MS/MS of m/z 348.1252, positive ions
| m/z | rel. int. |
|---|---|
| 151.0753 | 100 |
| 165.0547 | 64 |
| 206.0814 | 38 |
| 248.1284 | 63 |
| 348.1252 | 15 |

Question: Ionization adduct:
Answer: [M+H]+
Question: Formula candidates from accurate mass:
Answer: C19H14FN5O (-0.9 ppm), C11H16ClF2N9 (-1.7 ppm), C16H23F2NOS2 (-2.8 ppm), C21H18ClN3 (-2.9 ppm), C18H21NO4S (-3.5 ppm); 36 CHNOPSFCl formulas within 5 ppm
Question: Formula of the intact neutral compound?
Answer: C18H21NO4S
Question: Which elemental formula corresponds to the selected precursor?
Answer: C18H22NO4S+
Question: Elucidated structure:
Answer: COc1cc(OC)cc(C(=O)N2CCC(Oc3ccsc3)CC2)c1
Question: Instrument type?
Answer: Orbitrap ID-X
Question: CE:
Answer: NCE 20%
